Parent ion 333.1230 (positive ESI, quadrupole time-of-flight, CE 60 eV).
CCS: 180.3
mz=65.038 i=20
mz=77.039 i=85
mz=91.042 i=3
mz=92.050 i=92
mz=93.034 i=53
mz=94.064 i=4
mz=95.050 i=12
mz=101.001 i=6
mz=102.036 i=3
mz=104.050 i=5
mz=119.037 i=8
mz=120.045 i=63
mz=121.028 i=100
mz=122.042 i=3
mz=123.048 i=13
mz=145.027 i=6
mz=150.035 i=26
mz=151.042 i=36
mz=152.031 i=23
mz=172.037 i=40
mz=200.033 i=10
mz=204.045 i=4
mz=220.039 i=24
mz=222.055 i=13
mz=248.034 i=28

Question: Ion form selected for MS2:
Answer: [M+H]+
Question: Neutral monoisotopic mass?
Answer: 332.1148
Question: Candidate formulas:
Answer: C15H16F4N2O2 (+2.8 ppm), C10H17FN8O2S (-6.6 ppm), C10H23ClFN4O3P (-7.0 ppm), C16H12N8O (+7.0 ppm), C12H20F4N2O2S (-7.3 ppm); 76 CHNOPSFCl formulas within 10 ppm
Question: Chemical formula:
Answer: C15H16F4N2O2
Question: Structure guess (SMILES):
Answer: O=C(NC1CCCC1)c1ccc(NC(=O)C(F)C(F)(F)F)cc1
